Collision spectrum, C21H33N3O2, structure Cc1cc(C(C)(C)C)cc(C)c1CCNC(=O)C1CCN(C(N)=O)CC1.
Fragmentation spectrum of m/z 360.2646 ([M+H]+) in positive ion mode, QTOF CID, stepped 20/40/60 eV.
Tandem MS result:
{"mz_values": [84.0812, 105.0705, 112.0766, 133.1020, 147.1176, 159.1178, 174.1414, 181.0982, 189.1645, 287.1758, 343.2389, 360.2650], "intensity_values": [47, 6, 24, 53, 7, 11, 11, 24, 73, 100, 30, 50], "label": ["C5H10N+", "C8H9+", "C6H10NO+", "C10H13+", "C11H15+", "C12H15+", "C13H18+", "C9H13N2O2+", "C14H21+", "C17H23N2O2+", "C21H31N2O2+", "C21H34N3O2+"]}
